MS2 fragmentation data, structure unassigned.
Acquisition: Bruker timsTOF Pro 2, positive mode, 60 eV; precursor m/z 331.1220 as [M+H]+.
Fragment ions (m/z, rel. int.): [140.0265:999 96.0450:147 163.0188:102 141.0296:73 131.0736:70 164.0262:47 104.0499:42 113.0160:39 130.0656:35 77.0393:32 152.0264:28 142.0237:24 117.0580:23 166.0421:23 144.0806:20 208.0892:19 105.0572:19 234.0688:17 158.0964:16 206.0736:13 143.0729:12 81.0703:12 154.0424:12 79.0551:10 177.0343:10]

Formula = C18H19ClN2O2
Groups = amide, benzene ring, aryl chloride
Name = 1-{7'-chloro-1',2'-dihydrospiro[cyclopentane-1,3'-indol]-1'-yl}-2-(5-methyl-1,2-oxazol-3-yl)ethan-1-one
Smiles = C1CCCC12CN(C(=O)Cc1cc(C)on1)c1c(Cl)cccc12
